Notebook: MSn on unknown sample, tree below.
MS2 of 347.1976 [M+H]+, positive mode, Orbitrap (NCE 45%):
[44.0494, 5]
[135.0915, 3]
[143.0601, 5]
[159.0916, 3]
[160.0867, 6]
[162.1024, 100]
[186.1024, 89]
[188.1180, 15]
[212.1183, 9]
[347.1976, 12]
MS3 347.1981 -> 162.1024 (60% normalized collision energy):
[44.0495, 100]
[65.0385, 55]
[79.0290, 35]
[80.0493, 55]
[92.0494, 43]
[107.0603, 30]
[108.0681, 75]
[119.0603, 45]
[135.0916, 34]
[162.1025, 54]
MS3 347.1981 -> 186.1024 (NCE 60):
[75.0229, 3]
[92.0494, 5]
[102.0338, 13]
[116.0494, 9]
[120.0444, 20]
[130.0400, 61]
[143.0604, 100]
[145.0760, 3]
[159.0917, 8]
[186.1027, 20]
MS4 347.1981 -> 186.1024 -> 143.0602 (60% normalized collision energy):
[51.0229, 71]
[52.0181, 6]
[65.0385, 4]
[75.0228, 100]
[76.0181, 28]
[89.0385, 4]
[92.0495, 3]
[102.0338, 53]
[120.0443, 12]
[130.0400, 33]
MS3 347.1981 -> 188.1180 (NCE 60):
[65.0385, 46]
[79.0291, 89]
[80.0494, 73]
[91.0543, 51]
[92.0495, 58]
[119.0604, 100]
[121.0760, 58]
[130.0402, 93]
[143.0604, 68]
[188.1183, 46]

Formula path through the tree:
C20H23N6+ -(C11H11N3)-> C9H12N3+
C20H23N6+ -(C9H11N3)-> C11H12N3+ -(C2H5N)-> C9H7N2+
C20H23N6+ -(C9H9N3)-> C11H14N3+
1. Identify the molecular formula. C20H22N6
2. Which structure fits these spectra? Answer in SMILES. Cc1nc2ccccc2nc1N1CCN(c2ccc(C3CC3)nn2)CC1
3. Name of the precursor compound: 2-[4-(6-Cyclopropylpyridazin-3-yl)piperazin-1-yl]-3-methylquinoxaline
